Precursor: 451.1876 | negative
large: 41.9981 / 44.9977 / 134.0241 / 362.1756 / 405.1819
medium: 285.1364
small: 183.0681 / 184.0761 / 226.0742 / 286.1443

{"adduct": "[M+HCOO]-", "formula": "C24H26N2O4", "smiles": "NC(=O)c1cccc(Oc2ccc(NC(=O)C34CC5CC(CC(O)(C5)C3)C4)cc2)c1", "instrument": "Orbitrap ID-X", "collision_energy": "NCE 60"}
